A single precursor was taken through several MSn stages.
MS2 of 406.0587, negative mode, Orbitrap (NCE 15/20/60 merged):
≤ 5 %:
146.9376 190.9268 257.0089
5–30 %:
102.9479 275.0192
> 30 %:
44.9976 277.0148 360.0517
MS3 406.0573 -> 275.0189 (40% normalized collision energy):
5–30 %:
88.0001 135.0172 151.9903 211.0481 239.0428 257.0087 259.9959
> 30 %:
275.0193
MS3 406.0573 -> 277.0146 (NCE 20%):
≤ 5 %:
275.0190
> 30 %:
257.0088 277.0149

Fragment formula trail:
C16H13ClF4N3O3- -(C5H7NO3)-> C11H6ClF4N2-
adduct	[M+HCOO]-
formula	C15H12ClF4N3O
smiles	c1(Cl)cc(F)c(-c2nc(C(F)(F)F)cn2C)cc1C(=O)NC1CC1
